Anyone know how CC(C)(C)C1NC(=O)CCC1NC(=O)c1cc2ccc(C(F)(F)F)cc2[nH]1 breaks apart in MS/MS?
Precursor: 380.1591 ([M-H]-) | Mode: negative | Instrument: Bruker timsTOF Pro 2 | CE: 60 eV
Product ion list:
mz=124.019 int=6 "C9H2N-"
mz=144.026 int=40 "C9H3FN-"
mz=164.032 int=30
mz=183.031 int=6 "C9H4F3N-"
mz=184.038 int=100 "C9H5F3N-"
CCS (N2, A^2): 194.2
